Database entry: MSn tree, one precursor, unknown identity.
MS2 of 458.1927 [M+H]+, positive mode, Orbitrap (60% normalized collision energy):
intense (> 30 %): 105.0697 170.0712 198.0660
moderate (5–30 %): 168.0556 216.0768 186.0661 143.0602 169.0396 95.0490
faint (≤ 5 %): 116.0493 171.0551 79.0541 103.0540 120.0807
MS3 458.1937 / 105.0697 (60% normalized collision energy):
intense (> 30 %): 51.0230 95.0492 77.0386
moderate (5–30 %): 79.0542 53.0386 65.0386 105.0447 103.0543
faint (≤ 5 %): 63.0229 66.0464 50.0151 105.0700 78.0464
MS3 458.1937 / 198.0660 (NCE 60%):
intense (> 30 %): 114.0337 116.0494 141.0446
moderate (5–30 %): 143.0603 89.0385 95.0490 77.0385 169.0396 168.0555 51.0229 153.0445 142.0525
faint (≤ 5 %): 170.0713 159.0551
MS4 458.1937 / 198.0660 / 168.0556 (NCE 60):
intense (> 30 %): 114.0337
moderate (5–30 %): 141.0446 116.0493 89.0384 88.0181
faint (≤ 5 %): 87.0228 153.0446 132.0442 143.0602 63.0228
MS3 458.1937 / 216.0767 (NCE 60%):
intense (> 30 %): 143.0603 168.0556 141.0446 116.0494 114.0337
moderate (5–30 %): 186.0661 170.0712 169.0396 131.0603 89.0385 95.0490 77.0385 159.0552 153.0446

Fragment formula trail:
C24H24N7O3+, minus C16H15N7O3 gives C8H9+
FORMULA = C24H23N7O3
SMILES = c1cccc(-n2nnc3c(=O)n(CC(=O)NCc4ccccc4CN4CCCC4=O)cnc32)c1
